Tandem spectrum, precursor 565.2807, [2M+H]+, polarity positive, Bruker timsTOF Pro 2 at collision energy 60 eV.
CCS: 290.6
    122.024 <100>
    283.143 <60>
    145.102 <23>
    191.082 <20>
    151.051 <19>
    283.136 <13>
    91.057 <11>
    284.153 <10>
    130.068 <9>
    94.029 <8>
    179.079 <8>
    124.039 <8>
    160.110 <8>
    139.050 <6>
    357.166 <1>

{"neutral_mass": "282.1368", "formula": "C17H18N2O2", "precursor_ion": "C34H37N4O4+", "fragments": "283.143 C17H19N2O2+, 145.102 C11H13+, 122.024 C6H4NO2+", "smiles": "O=C(c1cc[nH]c(=O)c1)N1CCCC1Cc1ccccc1"}
